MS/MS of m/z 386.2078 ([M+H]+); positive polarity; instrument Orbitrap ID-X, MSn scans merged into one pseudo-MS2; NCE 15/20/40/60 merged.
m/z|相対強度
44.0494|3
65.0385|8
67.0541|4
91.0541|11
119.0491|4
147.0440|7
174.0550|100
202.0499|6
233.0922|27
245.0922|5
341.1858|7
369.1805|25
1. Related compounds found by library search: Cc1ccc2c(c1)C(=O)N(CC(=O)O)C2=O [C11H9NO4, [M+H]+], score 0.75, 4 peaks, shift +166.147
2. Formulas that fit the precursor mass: C21H27N3O4 (+1.0 ppm), C18H28FN3O5 (-2.0 ppm), C22H23N7 (-2.5 ppm), C13H31N5O6S (+2.6 ppm), C19H32NO5P (-3.3 ppm); 31 CHNOPSFCl formulas within 5 ppm
3. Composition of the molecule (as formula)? C21H27N3O4
4. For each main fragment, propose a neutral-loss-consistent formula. 369.1805 C21H25N2O4+, 233.0922 C12H13N2O3+, 174.0550 C10H8NO2+
5. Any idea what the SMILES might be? c1c(C)ccc2c1C(=O)N(CC(=O)N(CCC1CCCCC1)CC(N)=O)C2=O
